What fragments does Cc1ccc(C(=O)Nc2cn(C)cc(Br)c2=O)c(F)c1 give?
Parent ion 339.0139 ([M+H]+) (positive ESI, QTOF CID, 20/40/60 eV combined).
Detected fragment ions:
**S (over 30%)** 137.040 [C8H6FO+]
**M (5 to 30%)** 109.045 [C7H6F+]	321.004 [C14H11BrFN2O+]	339.014 [C14H13BrFN2O2+]	83.029
**W (up to 5%)** 242.086 [C14H11FN2O+]
